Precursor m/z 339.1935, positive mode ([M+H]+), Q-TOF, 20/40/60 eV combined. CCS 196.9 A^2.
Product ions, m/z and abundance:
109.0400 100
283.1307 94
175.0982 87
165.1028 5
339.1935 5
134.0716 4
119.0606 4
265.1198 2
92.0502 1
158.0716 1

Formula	C18H22N6O
Smiles	Cc1cc(C(=O)Nc2cccc(-c3ncn(C)n3)c2)nn1C(C)(C)C
Name	1-tert-butyl-5-methyl-N-[3-(1-methyl-1H-1,2,4-triazol-3-yl)phenyl]-1H-pyrazole-3-carboxamide
